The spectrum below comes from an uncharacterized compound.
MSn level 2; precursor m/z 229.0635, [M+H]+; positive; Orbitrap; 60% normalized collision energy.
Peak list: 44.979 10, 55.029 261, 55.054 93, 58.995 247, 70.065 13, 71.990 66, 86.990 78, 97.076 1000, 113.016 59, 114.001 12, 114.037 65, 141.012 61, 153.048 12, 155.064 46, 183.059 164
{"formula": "C9H12N2O3S", "smiles": "C(=O)(O)CC1SC(N2CCCC2)=NC1=O"}
